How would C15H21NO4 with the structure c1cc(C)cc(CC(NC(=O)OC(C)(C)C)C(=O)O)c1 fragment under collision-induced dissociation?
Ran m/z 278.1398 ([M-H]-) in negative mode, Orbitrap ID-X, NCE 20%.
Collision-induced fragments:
strong (>30%): 204.0657 [C11H10NO3-]
medium (5-30%): 41.9981 [CNO-] 161.0601 [C10H9O2-]
